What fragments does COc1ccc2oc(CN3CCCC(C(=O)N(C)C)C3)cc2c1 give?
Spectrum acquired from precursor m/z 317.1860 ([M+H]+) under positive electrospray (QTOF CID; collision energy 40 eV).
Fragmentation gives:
118.041:7[C8H6O+] 146.036:8[C9H6O2+] 161.060:100[C10H9O2+]
